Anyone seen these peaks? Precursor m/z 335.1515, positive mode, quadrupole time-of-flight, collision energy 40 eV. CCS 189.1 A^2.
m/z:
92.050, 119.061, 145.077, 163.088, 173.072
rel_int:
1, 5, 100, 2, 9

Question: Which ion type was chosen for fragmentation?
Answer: [M+H]+
Question: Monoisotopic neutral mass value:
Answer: 334.1430
Question: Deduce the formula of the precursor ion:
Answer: C19H19N4O2+
Question: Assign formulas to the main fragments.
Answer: 173.072 C10H9N2O+; 145.077 C9H9N2+; 119.061 C7H7N2+
Question: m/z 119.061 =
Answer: C7H7N2+
Question: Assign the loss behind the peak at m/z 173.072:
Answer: C9H10N2O
Question: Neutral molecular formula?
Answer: C19H18N4O2
Question: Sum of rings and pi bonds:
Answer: 13
Question: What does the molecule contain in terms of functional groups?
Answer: amide; lactam; benzene ring; pyridine; imidazole
Question: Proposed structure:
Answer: Cc1cccn2cc(CC(=O)Nc3ccc4c(c3)CCC(=O)N4)nc12
